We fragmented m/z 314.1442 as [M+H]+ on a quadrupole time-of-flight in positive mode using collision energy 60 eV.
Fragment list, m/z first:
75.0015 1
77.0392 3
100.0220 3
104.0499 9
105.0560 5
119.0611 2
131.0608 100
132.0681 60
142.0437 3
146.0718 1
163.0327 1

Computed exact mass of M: 313.1361. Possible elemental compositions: C13H26ClFNO2P (-1.4 ppm), C16H19N5S (+2.6 ppm), C18H17F2N3 (-6.8 ppm), C13H23N5S2 (-8.2 ppm), C9H20FN5O6 (-9.1 ppm); 32 CHNOPSFCl formulas within 10 ppm. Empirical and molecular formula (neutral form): C16H19N5S. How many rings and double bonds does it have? 10. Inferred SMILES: c1cc(CNc2nc(C3CC3)ns2)cc2c1ncn2C(C)C. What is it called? 3-cyclopropyl-N-{[1-(propan-2-yl)-1H-1,3-benzodiazol-6-yl]methyl}-1,2,4-thiadiazol-5-amine.
